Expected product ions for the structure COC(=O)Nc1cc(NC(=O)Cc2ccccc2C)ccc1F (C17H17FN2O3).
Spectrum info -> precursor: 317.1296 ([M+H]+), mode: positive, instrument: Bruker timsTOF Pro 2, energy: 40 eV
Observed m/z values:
77.0384(0.03) [C6H5+] 79.0544(0.04) [C6H7+] 98.0402(0.05) 103.0545(0.04) [C8H7+] 105.0702(1.00) [C8H9+] 110.0405(0.09) [C6H5FN+] 111.0479(0.06) [C6H6FN+] 125.0516(0.09) [C6H6FN2+] 133.0402(0.03) [C7H5N2O+] 146.0969(0.04) 153.0465(0.51) [C7H6FN2O+] 285.1032(0.02) [C16H14FN2O2+]
